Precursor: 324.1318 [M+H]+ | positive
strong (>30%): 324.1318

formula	C16H16F3N3O
instrument	Orbitrap ID-X
collision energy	NCE 20
